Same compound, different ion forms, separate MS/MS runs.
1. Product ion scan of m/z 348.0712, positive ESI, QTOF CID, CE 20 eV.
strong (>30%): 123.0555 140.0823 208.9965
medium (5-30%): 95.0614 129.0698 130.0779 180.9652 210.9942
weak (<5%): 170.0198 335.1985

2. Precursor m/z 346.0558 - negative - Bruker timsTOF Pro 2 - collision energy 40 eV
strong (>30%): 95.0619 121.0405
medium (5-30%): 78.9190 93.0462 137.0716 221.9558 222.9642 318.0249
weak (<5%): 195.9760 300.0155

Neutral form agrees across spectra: 347.0639 from 348.0712 as [M+H]+, 347.0631 from 346.0558 as [M-H]-.
formula	C16H18BrN3O
fragments	from the [M-H]- precursor, 318.0249 C14H13BrN3O-, 221.9558 C9H5BrNO-, 121.0405 C6H5N2O-, 95.0619 C5H7N2-, 78.9190 Br-
smiles	Cc1cc(CC(=O)NC2(c3ccc(Br)cc3)CCC2)n[nH]1
name	N-[1-(4-bromophenyl)cyclobutyl]-2-(5-methyl-1H-pyrazol-3-yl)acetamide
